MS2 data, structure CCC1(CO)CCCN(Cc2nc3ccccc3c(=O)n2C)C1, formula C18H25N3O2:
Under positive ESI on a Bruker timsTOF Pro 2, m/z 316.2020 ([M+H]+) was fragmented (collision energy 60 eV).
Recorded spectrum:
(70.065 7) [C4H8N+]
(77.039 5) [C6H5+]
(85.065 19) [C5H9O+]
(91.055 17) [C7H7+]
(93.070 25) [C7H9+]
(94.066 11) [C6H8N+]
(95.086 19) [C7H11+]
(96.082 11) [C6H10N+]
(98.097 26) [C6H12N+]
(108.081 10) [C7H10N+]
(110.097 22) [C7H12N+]
(111.081 60) [C7H11O+]
(120.045 13)
(138.128 17) [C9H16N+]
(156.139 100) [C9H18NO+]
(161.073 5) [C9H9N2O+]
Ion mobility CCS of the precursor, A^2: 176.0
